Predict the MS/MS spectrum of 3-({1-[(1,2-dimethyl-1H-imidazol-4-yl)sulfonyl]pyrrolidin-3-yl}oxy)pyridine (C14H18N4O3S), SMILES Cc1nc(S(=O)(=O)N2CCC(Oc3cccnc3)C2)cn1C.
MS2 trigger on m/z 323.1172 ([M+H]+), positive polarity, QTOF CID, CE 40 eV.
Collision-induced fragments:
strong (>30%): 96.045 159.023
medium (5-30%): 68.050 95.061 101.018 127.033 143.028 228.081
CCS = 166.7
